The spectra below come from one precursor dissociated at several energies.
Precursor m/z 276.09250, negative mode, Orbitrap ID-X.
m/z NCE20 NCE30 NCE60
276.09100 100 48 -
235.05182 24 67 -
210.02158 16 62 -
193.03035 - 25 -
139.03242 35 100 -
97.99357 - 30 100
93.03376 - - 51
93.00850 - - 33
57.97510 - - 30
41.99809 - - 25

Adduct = [M-H]-
Formula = C12H15N5OS
Smiles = Cn1nccc1CNC(=O)c1cnc(NC2CC2)s1
